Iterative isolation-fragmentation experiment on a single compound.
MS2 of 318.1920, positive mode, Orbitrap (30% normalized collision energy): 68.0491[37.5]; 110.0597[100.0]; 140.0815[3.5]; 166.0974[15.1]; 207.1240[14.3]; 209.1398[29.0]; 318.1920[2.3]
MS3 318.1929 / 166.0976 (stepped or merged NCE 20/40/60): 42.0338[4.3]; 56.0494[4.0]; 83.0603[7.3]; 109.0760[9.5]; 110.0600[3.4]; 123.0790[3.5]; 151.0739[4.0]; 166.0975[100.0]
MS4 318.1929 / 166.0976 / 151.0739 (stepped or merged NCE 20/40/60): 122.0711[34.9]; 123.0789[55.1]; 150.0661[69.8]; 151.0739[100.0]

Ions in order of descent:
C16H24N5O2+, minus C8H12N2O gives C8H12N3O+, minus CH3 gives C7H9N3O+
Adduct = [M+H]+
Formula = C16H23N5O2
Smiles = COc1cc(C)nc(N2CCN(Cc3c(C)noc3C)CC2)n1
